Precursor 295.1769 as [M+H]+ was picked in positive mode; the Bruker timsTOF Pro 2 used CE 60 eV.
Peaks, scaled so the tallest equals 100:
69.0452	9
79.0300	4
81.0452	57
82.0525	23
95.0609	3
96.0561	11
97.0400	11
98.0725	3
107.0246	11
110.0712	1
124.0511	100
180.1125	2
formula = C14H22N4O3
name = (1r,3r)-3-{[(1-butyl-5-methyl-1H-pyrazol-4-yl)carbamoyl]amino}cyclobutane-1-carboxylic acid
smiles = CCCCn1ncc(NC(=O)NC2CC(C(=O)O)C2)c1C
